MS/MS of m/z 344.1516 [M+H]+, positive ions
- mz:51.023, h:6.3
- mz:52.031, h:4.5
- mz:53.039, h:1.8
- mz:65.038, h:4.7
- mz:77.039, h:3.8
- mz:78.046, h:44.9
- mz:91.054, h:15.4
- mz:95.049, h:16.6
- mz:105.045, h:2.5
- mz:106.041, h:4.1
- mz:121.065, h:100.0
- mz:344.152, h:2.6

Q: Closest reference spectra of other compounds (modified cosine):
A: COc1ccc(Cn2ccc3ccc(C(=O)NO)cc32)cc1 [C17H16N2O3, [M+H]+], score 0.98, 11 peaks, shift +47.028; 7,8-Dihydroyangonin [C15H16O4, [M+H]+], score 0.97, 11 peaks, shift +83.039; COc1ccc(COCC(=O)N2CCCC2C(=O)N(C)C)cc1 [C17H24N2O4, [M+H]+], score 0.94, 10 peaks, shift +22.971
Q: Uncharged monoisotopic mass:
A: 343.1445
Q: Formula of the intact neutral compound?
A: C17H18FN5O2
Q: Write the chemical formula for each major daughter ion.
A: 121.065 C8H9O+; 95.049 C6H7O+; 91.054 C7H7+; 77.039 C6H5+; 65.038 C5H5+
Q: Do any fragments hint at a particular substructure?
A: 121.065 = methoxybenzyl; 91.054 = benzyl/tropylium; 77.039 = phenyl
Q: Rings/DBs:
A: 11
Q: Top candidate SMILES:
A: COc1ccc(Cn2ccc(NC(=O)c3cnn(CCF)c3)n2)cc1
Q: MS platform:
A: Orbitrap ID-X, MSn scans merged into one pseudo-MS2
Q: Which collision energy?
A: NCE 15/20/40/60 merged
